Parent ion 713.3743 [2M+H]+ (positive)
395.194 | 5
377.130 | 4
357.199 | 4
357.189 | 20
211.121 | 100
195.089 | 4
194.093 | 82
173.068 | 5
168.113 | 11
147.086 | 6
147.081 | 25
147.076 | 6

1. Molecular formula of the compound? C19H24N4O3
2. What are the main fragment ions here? 211.121 C9H15N4O2+, 194.093 C9H12N3O2+, 147.081 C10H11O+
3. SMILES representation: COc1cccc2c1CCC2NC(=O)N1CCC(c2nc(C)no2)CC1
4. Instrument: Bruker timsTOF Pro 2
5. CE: stepped 20/40/60 eV
